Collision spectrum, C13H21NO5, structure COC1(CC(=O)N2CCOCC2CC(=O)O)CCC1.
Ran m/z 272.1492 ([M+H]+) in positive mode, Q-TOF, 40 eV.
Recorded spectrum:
85.066:5[C5H9O+] 86.061:100[C4H8NO+] 95.050:10[C6H7O+] 112.040:7[C5H6NO2+] 130.050:66[C5H8NO3+] 146.082:19[C6H12NO3+] 150.092:12[C9H12NO+] 180.103:6[C10H14NO2+]
